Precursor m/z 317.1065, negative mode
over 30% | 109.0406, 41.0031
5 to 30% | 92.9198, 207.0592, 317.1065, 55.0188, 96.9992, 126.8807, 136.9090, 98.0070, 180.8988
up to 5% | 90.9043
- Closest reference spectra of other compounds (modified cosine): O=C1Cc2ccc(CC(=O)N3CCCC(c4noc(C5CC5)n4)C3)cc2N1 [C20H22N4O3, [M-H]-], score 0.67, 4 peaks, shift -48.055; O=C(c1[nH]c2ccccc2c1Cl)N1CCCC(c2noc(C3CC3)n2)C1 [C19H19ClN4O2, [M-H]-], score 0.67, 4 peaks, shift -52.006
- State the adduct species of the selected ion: [M-H]-
- Possible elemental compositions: C14H22O6S (+0.2 ppm), C15H18N4O2S (-4.0 ppm), C9H17F3N4O5 (-4.2 ppm), C16H24Cl2O2 (-4.9 ppm); 30 CHNOPSFCl formulas within 5 ppm
- What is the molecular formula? C15H18N4O2S
- Determine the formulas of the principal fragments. 207.0592 C10H11N2OS-; 109.0406 C5H5N2O-; 41.0031 C2HO-
- Any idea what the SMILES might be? Cc1ccc(OC2CCN(C(=O)Nc3cccs3)CC2)nn1
- Instrument: Orbitrap ID-X, MSn scans merged into one pseudo-MS2
- Energy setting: NCE 20/30/40/60 merged
